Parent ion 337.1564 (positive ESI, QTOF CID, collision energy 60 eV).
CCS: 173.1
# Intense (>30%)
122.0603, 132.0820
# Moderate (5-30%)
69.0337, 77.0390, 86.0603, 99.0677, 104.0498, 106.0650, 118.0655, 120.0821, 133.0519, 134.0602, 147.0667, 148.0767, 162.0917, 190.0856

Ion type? [M+H]+. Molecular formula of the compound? C17H21FN2O4. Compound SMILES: O=C(COc1cccc(N2CCCC2=O)c1)N1CCOC(CF)C1.
